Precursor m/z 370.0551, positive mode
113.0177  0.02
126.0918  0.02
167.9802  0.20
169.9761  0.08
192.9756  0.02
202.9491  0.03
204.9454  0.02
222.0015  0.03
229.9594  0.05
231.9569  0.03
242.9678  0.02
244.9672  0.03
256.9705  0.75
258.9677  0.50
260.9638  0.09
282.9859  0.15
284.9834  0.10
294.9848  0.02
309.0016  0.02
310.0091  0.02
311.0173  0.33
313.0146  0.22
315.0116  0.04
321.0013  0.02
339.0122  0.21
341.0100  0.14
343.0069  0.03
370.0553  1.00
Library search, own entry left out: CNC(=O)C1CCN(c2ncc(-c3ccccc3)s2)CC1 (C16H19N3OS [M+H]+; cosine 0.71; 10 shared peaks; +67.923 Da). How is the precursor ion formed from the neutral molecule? [M+H]+. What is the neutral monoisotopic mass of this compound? 369.0469. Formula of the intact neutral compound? C16H17Cl2N3OS. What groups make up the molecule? amide, benzene ring, piperidine, thiazole, aryl chloride. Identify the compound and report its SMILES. CNC(=O)C1CCN(c2nc(-c3cccc(Cl)c3Cl)cs2)CC1. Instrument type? Bruker timsTOF Pro 2. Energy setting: stepped 20/40/60 eV. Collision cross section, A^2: 184.5.
